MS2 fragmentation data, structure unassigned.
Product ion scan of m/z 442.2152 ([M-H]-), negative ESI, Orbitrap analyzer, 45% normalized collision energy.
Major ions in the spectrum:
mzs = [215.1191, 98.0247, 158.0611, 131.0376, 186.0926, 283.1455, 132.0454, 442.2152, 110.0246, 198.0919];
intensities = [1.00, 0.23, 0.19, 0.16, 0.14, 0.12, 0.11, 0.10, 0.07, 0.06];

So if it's [M-H]-, the molecule itself is 442.2152 + 1.0073 = 443.2225 Da.
The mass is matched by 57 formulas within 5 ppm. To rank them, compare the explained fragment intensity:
C17H30FN9O2S -0.6 ppm, 100%
C24H30FN3O4 +1.0 ppm, 100%
C18H34N7O2PS -1.7 ppm, 100%
C19H31ClFN7O2 +2.9 ppm, 100%
C27H29N3O3 +3.6 ppm, 100%
Tied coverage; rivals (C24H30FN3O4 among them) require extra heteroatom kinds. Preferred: C27H29N3O3, +3.6 ppm, RDBE 15.
Major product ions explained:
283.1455 C17H19N2O2-, loss of C10H9NO
215.1191 C13H15N2O-, loss of C14H13NO2
186.0926 C12H12NO-, loss of C15H16N2O2
158.0611 C10H8NO-, loss of C17H20N2O2
132.0454 C8H6NO-, loss of C19H22N2O2
131.0376 C8H5NO-, loss of C19H23N2O2
98.0247 C4H4NO2-, loss of C23H24N2O
The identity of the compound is O=C1Nc2ccccc2C1C1CCN(C(=O)C2CC(=O)N(c3ccc4c(c3)CCC4)C2)CC1, formula C27H29N3O3.
